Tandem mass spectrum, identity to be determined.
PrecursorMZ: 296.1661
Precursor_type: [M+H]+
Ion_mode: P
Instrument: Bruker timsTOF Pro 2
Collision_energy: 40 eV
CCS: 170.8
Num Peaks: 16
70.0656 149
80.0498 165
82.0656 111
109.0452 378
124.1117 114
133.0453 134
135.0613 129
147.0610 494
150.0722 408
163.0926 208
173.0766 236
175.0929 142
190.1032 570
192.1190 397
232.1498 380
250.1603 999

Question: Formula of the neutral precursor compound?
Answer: C16H22FNO3
Question: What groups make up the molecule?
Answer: amide; alcohol; benzene ring; piperidine; aryl fluoride
Question: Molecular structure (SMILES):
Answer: CC(C)(O)C(=O)N1CCC(O)(Cc2cccc(F)c2)CC1
